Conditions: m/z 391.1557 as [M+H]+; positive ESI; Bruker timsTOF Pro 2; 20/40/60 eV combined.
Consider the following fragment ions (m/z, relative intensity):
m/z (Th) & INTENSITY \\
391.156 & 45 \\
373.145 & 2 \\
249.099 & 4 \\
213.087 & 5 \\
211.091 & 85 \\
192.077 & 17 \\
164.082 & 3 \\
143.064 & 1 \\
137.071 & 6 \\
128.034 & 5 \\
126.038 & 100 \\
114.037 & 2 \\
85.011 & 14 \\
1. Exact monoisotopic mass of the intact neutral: 390.1474
2. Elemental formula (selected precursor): C17H23N6O3S+
3. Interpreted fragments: 249.099 C11H13N4O3+; 211.091 C10H15N2OS+; 192.077 C9H10N3O2+; 126.038 C6H8NS+
4. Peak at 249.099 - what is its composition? C11H13N4O3+
5. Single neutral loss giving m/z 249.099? C6H10N2S
6. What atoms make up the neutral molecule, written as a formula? C17H22N6O3S
7. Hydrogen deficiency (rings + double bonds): 10
8. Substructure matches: amide, imidazole, thiazole, pyrimidine
9. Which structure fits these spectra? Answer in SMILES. Cc1nc(CCNC(=O)CCCn2cnc3c2c(=O)n(C)c(=O)n3C)cs1
